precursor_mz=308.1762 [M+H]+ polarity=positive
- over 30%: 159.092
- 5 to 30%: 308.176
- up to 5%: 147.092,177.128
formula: C19H21N3O
groups: amide; benzene ring; pyrazole
smiles: c1c(C)cc(C)cc1C(=O)NCc1nn(CC)c2ccccc12
instrument: Orbitrap ID-X
collision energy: NCE 15%
